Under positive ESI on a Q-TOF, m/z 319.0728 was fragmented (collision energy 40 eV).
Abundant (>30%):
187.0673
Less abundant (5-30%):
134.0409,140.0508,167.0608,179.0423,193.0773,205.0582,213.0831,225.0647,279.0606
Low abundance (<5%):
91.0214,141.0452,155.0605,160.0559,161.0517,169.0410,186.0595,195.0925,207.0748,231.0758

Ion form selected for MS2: [M+H]+
Formula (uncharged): C13H13F3N2O2S
2D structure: N#Cc1ccc(C(F)(F)F)c(NCC2CCCS2(=O)=O)c1
Library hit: 3-{[(1,1-dioxo-1lambda6-thiolan-2-yl)methyl]amino}-4-(trifluoromethyl)benzonitrile
